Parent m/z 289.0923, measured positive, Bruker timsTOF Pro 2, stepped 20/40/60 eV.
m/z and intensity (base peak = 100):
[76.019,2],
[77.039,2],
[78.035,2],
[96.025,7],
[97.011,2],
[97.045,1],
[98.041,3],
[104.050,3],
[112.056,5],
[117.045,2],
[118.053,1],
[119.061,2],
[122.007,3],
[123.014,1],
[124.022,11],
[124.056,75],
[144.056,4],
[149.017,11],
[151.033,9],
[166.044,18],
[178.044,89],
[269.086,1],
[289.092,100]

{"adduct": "[M+H]+", "formula": "C14H13FN4S", "precursor_ion": "C14H14FN4S+", "groups": "pyridine, thiophene, pyrimidine, aryl fluoride", "smiles": "c1ccnc(CCNc2ncnc3sc(C)cc23)c1F"}
